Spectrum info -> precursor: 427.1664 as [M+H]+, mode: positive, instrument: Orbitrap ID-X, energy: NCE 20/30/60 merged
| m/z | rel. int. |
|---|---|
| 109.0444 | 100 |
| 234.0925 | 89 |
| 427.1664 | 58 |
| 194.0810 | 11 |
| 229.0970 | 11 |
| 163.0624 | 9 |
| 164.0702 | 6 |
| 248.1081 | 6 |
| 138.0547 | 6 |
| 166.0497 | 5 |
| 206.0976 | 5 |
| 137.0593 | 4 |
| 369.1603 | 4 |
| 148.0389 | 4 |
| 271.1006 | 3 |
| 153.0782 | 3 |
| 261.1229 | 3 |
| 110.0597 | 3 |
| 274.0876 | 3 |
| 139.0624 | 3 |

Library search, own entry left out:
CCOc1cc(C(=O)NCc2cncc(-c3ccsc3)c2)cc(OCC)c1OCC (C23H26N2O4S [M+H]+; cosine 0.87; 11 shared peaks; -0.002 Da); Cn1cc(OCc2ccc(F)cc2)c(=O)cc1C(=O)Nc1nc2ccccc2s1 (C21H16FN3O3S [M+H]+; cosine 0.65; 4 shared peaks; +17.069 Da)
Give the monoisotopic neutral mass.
426.1591
Formula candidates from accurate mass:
C23H23FN2O5 (+0.1 ppm), C24H19FN6O (-3.1 ppm), C15H30N4O6S2 (-3.6 ppm); 95 CHNOPSFCl formulas within 5 ppm
Write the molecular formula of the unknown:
C23H23FN2O5
Exercise: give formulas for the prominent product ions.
234.0925 C13H13FNO2+; 194.0810 C10H12NO3+; 109.0444 C7H6F+
Loss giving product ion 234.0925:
C10H11NO3
Structure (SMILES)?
c1(COc2cn(CC(=O)Nc3ccc(OC)cc3OC)c(C)cc2=O)ccccc1F
